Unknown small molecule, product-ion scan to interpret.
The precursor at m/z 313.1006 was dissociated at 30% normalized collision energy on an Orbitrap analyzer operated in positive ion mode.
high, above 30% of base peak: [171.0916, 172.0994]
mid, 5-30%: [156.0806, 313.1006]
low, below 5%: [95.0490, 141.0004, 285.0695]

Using [M+H]+, the arithmetic 313.1006 - 1.0073 gives 312.0933 Da for M.
How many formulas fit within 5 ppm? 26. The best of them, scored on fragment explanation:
C8H18FN6O2PS -0.1 ppm, 100%
C17H16N2O2S +0.2 ppm, 100%
C15H10F2N6 -0.6 ppm, 98%
C9H18ClFN6OS -0.7 ppm, 99%
C14H17FN2O3S -3.4 ppm, 99%
Tied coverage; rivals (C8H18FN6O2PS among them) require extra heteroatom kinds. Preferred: C17H16N2O2S, +0.2 ppm, RDBE 11.
Top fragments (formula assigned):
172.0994 C11H12N2+, loss of C6H5O2S
171.0916 C11H11N2+, loss of C6H6O2S
156.0806 C11H10N+, loss of C6H7NO2S
Fragment-to-structure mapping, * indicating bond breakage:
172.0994 *n1c2c(c3c(N)cccc31)CCC2
171.0916 *n1c2c(c3c(N)cccc31)CCC2
156.0806 *c1cccc2c1c1c(n2*)CCC1
Spectrum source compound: c12cccc(N)c1c1c(n2S(=O)(=O)c2ccccc2)CCC1, C17H16N2O2S.
